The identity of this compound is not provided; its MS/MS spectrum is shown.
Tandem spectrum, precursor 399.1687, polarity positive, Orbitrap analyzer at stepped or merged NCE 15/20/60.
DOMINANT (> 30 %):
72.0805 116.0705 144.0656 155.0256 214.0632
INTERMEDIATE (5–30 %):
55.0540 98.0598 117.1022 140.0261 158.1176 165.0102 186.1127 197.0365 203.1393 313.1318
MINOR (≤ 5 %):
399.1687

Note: [M+H]+ assumed; M = 399.1687 - 1.0073 = 398.1614 Da.
formula_candidates=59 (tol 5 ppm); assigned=C19H27ClN2O5; error=+1.4 ppm; rdbe=7
Product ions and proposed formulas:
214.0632 C10H13ClNO2+, loss of C9H15NO3
197.0365 C10H10ClO2+, loss of C9H18N2O3
155.0256 C8H8ClO+, loss of C11H20N2O4
144.0656 C6H10NO3+, loss of C13H18ClNO2
116.0705 C5H10NO2+, loss of C14H18ClNO3
98.0598 C5H8NO+, loss of C14H20ClNO4
72.0805 C4H10N+, loss of C15H18ClNO5; valine immonium
Give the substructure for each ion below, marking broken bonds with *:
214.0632 *NC(CC(=O)OC)c1ccc(Cl)cc1
197.0365 *C(CC(=O)OC)c1ccc(Cl)cc1
72.0805 *NC(*)C(C)C
Structure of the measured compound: (S,S)-Valifenalate, C19H27ClN2O5, COC(=O)CC(NC(=O)C(NC(=O)OC(C)C)C(C)C)c1ccc(Cl)cc1.
